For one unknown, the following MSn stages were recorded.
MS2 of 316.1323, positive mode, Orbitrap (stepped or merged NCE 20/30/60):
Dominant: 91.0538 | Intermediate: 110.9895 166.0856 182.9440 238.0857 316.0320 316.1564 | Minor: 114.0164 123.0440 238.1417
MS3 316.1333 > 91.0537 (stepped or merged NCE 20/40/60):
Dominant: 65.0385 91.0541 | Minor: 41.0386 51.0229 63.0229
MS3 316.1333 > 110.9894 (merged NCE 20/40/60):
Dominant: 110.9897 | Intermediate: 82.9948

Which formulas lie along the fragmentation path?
C21H18NO2+ -(C14H11NO2)-> C7H7+
{"adduct": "[M+H]+", "formula": "C21H17NO2", "smiles": "N#Cc1c(OCc2ccccc2)cccc1OCc1ccccc1", "name": "2,6-DIBENZYLOXYBENZONITRILE"}
